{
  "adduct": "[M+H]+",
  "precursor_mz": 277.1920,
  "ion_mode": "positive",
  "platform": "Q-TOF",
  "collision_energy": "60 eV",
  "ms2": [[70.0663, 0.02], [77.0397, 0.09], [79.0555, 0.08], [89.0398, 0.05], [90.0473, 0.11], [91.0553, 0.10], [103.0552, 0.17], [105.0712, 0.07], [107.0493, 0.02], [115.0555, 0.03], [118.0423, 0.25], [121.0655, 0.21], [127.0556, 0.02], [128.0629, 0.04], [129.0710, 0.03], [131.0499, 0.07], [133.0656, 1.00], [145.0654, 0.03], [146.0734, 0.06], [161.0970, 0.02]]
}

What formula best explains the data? C16H24N2O2. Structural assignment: CNC(=O)CCN1CCC(c2ccc(OC)cc2)CC1.
